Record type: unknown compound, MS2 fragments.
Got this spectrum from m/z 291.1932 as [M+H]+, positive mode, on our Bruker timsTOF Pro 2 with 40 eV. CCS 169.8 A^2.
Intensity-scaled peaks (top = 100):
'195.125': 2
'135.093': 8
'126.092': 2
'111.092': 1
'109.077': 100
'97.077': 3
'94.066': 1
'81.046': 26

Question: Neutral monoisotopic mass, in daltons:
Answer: 290.1855
Question: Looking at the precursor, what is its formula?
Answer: C14H23N6O+
Question: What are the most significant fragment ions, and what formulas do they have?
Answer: 135.093 C8H11N2+, 109.077 C6H9N2+, 81.046 C4H5N2+
Question: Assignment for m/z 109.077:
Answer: C6H9N2+
Question: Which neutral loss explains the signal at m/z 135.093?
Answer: C6H12N4O
Question: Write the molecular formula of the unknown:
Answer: C14H22N6O
Question: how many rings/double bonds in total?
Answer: 7
Question: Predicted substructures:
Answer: methoxy; tertiary amine; pyrrolidine; imidazole
Question: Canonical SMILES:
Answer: CCn1cncc1CN1CC(OC)C(c2cn(C)nn2)C1
